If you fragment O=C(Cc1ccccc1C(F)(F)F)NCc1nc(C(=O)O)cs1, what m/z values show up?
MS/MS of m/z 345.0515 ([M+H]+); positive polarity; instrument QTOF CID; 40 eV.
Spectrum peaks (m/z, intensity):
# above 30% of base peak
141.013,141.996,159.042 [C8H6F3+]
# 5-30%
109.046,111.986,143.992
# below 5%
113.071,124.993 [C5H3NOS+],129.996 [C4H4NO2S+],145.000
Collision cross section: 169.4
